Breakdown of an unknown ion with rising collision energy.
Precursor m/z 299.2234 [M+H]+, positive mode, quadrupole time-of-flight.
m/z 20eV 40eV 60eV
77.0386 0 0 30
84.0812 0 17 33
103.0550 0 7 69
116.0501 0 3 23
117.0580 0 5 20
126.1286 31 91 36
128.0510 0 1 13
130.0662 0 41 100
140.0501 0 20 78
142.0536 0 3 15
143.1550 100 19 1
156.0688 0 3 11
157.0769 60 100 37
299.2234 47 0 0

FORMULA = C18H26N4
SMILES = CC(C)N1CCC(NCc2c[nH]nc2-c2ccccc2)CC1
